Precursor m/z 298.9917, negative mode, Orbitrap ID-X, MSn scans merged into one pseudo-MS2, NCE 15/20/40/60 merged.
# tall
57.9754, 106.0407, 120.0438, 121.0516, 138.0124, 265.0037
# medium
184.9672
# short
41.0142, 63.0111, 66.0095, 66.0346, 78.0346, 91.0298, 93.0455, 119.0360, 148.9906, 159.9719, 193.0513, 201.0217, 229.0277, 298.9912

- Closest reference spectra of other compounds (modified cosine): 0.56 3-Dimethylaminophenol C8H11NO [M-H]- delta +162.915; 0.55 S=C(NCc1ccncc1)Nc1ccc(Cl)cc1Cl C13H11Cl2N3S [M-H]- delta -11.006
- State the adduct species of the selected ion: [M-H]-
- Best-fit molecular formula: C11H10Cl2N4S
- What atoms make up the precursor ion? C11H9Cl2N4S-
- Which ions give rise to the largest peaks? 265.0037 C11H7Cl2N4-, 184.9672 C7H3Cl2N2-, 138.0124 C5H4N3S-, 121.0516 C5H5N4-, 120.0438 C5H4N4-, 106.0407 C5H4N3-, 57.9754 CNS-
- Structure, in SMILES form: Cc1cc2n(n1)SC(Nc1cc(Cl)ccc1Cl)N2
